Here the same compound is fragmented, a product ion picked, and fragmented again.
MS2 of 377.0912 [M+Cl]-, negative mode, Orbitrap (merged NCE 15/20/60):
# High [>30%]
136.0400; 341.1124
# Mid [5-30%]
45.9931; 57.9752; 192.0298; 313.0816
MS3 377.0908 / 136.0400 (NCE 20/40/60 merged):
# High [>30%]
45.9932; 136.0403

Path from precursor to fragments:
C18H18ClN2O5-, minus C11H12ClNO3 gives C7H6NO2-
Which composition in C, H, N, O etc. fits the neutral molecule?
C18H18N2O5
State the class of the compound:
Organic acids and derivatives > Carboxylic acids and derivatives > Amino acids, peptides, and analogues
What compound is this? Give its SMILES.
CCOC(=O)C(Cc1ccc([N+](=O)[O-])cc1)NC(=O)c1ccccc1
